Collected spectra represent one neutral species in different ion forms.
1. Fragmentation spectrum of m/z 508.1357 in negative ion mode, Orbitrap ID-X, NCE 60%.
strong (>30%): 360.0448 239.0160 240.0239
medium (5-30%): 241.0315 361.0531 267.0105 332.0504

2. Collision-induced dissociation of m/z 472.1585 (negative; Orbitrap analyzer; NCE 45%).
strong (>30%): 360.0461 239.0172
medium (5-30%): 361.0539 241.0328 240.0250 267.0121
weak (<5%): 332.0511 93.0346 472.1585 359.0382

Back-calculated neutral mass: 473.1663 from 508.1357 as [M+Cl]-, 473.1658 from 472.1585 as [M-H]-.
1. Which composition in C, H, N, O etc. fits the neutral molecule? C28H27NO4S
2. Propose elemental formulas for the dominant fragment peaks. from the [M-H]- precursor, 361.0539 C21H13O4S-, 267.0121 C15H7O3S-, 241.0328 C14H9O2S-, 240.0250 C14H8O2S-, 239.0172 C14H7O2S-
3. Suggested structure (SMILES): c1cc(-c2sc3cc(O)ccc3c2C(=O)c2ccc(OCCN3CCCCC3)cc2)ccc1O
4. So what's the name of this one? raloxifene
